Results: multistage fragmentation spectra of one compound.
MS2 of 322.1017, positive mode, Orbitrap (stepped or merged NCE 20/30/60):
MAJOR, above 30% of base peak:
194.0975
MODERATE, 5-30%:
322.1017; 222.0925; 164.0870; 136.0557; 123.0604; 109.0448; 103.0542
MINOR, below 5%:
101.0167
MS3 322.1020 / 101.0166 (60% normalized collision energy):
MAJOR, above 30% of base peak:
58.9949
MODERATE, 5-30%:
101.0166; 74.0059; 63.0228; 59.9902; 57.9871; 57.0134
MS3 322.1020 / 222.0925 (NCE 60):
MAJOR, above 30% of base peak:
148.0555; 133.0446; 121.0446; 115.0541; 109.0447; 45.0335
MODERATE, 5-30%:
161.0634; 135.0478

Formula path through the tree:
C15H17FN3O2S+, minus C12H12FNO2 gives C3H5N2S+
C15H17FN3O2S+, minus C3H4N2S gives C12H13FNO2+
- How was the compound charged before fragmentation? [M+H]+
- Assigned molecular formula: C15H16FN3O2S
- Structure, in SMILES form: O=C(CN1CCOC(c2cccc(F)c2)C1)Nc1nccs1
